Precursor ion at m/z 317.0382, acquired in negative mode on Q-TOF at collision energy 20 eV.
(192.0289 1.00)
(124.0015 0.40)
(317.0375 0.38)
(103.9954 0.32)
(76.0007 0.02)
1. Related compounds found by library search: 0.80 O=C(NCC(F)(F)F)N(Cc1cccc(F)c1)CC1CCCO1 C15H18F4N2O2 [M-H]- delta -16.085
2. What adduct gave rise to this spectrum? [M-H]-
3. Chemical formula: C13H10F4N2OS
4. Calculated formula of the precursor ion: C13H9F4N2OS-
5. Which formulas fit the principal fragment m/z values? 192.0289 C10H7FNS-; 124.0015 C3HF3NO-; 103.9954 C3F2NO-
6. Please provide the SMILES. O=C(NCC(F)(F)F)c1cnc(Cc2ccc(F)cc2)s1
7. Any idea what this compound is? 2-[(4-fluorophenyl)methyl]-N-(2,2,2-trifluoroethyl)-1,3-thiazole-5-carboxamide
